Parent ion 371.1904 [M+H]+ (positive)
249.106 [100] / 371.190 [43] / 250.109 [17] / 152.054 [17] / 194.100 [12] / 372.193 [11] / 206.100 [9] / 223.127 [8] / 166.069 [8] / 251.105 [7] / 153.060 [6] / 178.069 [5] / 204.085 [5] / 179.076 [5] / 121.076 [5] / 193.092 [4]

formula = C20H26N4OS
smiles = CNc1ccc(NC(=O)N2CCCC(c3nc4c(s3)CCCC4)C2)cc1
name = N-[4-(methylamino)phenyl]-3-(4,5,6,7-tetrahydro-1,3-benzothiazol-2-yl)piperidine-1-carboxamide
instrument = Bruker timsTOF Pro 2
collision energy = stepped 20/40/60 eV
ccs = 191.4
